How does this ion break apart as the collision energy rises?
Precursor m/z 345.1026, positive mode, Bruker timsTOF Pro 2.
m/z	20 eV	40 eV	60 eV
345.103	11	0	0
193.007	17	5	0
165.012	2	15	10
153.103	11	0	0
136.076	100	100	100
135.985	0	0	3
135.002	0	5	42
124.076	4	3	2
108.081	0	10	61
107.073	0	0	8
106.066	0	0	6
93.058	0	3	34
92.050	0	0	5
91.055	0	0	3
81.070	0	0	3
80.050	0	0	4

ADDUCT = [M+H]+
FRAGMENTS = 193.007 C8H5N2O2S+, 165.012 C7H5N2OS+, 153.103 C8H13N2O+, 136.076 C8H10NO+, 135.002 C6H3N2S+, 108.081 C7H10N+, 93.058 C6H7N+
FORMULA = C16H16N4O3S
SMILES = Cc1cc(C)c(CNC(=O)Cn2cnc3sccc3c2=O)c(=O)[nH]1
